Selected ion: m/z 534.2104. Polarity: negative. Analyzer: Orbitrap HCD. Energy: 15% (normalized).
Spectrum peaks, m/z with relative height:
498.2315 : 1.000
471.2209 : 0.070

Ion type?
[M+Cl]-
Formula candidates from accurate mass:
C23H32F3N5O4 (+0.7 ppm), C20H39ClFN5O4S (+2.9 ppm), C22H36F3NO8 (+3.4 ppm), C18H38F4N3O6P (-4.9 ppm); 93 CHNOPSFCl formulas within 5 ppm
Anyone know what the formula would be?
C23H32F3N5O4
Exercise: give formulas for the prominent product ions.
498.2315 C23H31F3N5O4-, 471.2209 C22H30F3N4O4-
What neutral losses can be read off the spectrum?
ClH (hydrogen chloride) to 498.2315
Library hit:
Nirmatrelvir
Compound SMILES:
CC(C)(C)C(NC(=O)C(F)(F)F)C(=O)N1CC2C(C1C(=O)NC(C#N)CC1CCNC1=O)C2(C)C
